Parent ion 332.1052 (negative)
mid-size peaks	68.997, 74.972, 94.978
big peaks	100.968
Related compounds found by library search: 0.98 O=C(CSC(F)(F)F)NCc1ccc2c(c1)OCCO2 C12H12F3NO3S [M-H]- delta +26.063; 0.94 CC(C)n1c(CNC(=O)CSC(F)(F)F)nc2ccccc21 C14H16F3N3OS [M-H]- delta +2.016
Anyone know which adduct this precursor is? [M-H]-
What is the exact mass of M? 333.1123
Which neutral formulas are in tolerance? C14H18F3N3OS (+0.6 ppm), C9H22ClFN5O3P (-2.4 ppm), C12H22ClF2NO5 (-8.9 ppm); 71 CHNOPSFCl formulas within 10 ppm
Assigned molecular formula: C14H18F3N3OS
Neutral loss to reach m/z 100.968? C13H17N3O
Candidate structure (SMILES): c1(C)cccc(N2CCC(NC(=O)CSC(F)(F)F)CC2)n1
MS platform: Bruker timsTOF Pro 2
Which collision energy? 60 eV
CCS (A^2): 179.9
